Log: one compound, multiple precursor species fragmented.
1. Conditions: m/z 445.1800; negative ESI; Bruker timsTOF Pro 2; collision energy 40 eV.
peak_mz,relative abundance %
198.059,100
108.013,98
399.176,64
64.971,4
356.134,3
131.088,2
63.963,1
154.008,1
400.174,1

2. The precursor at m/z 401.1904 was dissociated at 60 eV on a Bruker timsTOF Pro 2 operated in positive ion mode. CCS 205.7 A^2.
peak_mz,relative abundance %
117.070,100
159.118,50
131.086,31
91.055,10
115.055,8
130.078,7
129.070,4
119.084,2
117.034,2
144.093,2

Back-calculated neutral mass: 400.1818 from 445.1800 as [M+HCOO]-; 400.1831 from 401.1904 as [M+H]+.
formula: C22H28N2O3S
fragments: from the [M+HCOO]- precursor, 399.176 C22H27N2O3S-; 198.059 C9H12NO2S-; 108.013 C2H6NO2S-; 64.971 HO2S-
smiles: Cc1ccc(S(=O)(=O)N(C)C)cc1C(=O)NC(C)c1ccc2c(c1)CCCC2
